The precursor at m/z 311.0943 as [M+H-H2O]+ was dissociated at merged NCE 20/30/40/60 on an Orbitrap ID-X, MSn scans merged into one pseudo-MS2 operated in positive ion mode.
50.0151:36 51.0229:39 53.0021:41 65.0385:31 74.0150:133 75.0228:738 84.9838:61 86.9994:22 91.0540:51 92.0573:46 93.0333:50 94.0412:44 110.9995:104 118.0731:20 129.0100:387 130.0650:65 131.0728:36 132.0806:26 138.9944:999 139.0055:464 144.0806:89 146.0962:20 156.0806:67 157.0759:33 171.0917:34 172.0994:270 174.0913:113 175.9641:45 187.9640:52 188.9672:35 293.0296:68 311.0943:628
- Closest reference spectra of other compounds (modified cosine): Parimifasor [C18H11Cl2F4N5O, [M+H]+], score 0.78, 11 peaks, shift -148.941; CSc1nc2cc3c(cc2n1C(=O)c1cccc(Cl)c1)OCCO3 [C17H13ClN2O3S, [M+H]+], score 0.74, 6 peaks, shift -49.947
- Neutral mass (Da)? 328.0979
- Possible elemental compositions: C18H17ClN2O2 (-0.8 ppm), C10H19Cl2FN6O (-1.7 ppm), C12H18F2O8 (+1.9 ppm), C10H14FN8O2P (+4.4 ppm); 31 CHNOPSFCl formulas within 5 ppm
- Which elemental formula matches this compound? C18H17ClN2O2
- PRECURSOR_FORMULA: C18H16ClN2O+
- Resolved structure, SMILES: Cn1cc(C(O)CNC(=O)c2cccc(Cl)c2)c2ccccc21
